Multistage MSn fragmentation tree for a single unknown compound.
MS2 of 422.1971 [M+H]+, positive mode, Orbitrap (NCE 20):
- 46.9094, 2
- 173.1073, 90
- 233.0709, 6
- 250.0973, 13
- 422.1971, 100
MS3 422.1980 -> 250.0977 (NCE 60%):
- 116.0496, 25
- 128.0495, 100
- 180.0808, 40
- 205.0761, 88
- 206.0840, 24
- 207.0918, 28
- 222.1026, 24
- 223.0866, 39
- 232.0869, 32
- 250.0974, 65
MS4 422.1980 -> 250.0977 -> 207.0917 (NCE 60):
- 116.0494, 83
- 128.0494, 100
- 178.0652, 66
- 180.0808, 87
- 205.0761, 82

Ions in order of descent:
C26H24N5O+ -(C11H12N2)-> C15H12N3O+ -(CHNO)-> C14H11N2+
Which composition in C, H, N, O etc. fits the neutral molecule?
C26H23N5O
What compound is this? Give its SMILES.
CC(C)C(NC(=O)c1cc(-c2cccnc2)nc2ccccc12)c1nc2ccccc2[nH]1
